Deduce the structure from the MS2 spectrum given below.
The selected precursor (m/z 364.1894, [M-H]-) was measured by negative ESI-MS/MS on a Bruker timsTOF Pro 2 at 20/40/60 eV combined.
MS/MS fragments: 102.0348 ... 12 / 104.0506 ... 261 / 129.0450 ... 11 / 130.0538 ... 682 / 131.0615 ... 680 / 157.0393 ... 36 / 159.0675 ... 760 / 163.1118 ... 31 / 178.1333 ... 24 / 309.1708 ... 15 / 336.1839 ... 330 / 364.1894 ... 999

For [M-H]- the neutral molecule weighs 364.1894 + 1.0073 = 365.1967.
Formula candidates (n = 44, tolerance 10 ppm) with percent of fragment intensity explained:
C19H23N7O +0.7 ppm, 99%
C16H24FN7O2 -2.4 ppm, 98%
C17H28N5O2P -3.8 ppm, 87%
C18H28ClN5O -4.3 ppm, 87%
C16H27N7OS -8.5 ppm, 87%
We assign C19H23N7O, which fits the MS/MS peaks best (+0.7 ppm; RDBE = 12).
Going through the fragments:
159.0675 C8H7N4-, loss of C11H15N3O
131.0615 C8H7N2-, loss of C11H15N5O
130.0538 C8H6N2-, loss of C11H16N5O
104.0506 C7H6N-, loss of C12H16N6O
Substructures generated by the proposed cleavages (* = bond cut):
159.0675 *Cc1ccc(-n2cnnn2)cc1
The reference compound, Cn1nc(C2CCCCC2)cc1NC(=O)Cc1ccc(-n2cnnn2)cc1, has the formula C19H23N7O.
